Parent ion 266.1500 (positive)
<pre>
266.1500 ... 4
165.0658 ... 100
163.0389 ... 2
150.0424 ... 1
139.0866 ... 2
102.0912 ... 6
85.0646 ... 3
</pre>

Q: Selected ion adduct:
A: [M+H]+
Q: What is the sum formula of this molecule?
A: C13H19N3O3
Q: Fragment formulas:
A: 165.0658 C8H9N2O2+; 102.0912 C5H12NO+; 85.0646 C5H9O+
Q: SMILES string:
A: COc1ccc(NC(=O)NCC2CCCO2)c(C)n1
Q: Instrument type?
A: Orbitrap ID-X
Q: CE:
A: 30% (normalized)
